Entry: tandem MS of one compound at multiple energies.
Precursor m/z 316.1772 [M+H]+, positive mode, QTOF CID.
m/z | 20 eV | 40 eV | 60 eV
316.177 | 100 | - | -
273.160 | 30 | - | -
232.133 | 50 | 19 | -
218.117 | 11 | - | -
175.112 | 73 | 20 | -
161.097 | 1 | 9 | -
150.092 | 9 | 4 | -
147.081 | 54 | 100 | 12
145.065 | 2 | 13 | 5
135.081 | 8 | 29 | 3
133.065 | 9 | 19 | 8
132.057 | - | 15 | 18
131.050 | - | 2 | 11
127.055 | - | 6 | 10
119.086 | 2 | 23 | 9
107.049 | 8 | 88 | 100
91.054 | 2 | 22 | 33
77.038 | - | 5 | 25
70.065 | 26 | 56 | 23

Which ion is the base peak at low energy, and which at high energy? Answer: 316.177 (C16H22N5O2+) and 107.049 (C7H7O+), respectively.
fragments: 232.133 C14H18NO2+; 218.117 C13H16NO2+; 175.112 C12H15O+; 147.081 C10H11O+; 145.065 C10H9O+; 135.081 C9H11O+; 133.065 C9H9O+; 131.050 C9H7O+
formula: C16H21N5O2
smiles: CCOc1ccc(C2CCCN2C(=O)Cn2nnnc2C)cc1
